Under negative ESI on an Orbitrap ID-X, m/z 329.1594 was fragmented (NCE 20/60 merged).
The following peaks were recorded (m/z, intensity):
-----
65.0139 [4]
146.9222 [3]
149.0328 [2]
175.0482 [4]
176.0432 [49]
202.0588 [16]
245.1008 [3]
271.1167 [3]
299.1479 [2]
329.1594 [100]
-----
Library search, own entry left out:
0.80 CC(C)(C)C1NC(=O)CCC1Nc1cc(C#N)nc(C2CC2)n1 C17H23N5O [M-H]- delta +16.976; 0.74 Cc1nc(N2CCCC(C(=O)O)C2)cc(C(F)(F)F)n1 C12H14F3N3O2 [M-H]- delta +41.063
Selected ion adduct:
[M-H]-
Formulas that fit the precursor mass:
C15H21F3N4O (-0.2 ppm), C10H27FN6OS2 (-1.5 ppm), C12H28ClFN4OS (+3.1 ppm); 22 CHNOPSFCl formulas within 5 ppm
Neutral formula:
C15H21F3N4O
Top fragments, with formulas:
271.1167 C12H14F3N4-; 245.1008 C10H12F3N4-; 202.0588 C8H7F3N3-; 176.0432 C6H5F3N3-; 175.0482 C7H6F3N2-
Top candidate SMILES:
Cc1nc(NC2CCN(C3CCOCC3)C2)cc(C(F)(F)F)n1
